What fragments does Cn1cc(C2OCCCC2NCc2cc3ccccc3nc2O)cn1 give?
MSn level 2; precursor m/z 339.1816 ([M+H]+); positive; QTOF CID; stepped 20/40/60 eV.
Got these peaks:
117.0577|7 (C8H7N+);132.0812|3 (C9H10N+);145.0526|5;160.0762|18 (C10H10NO+);
173.0474|5;188.0712|100;339.1823|7 (C19H23N4O2+)
CCS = 184.9
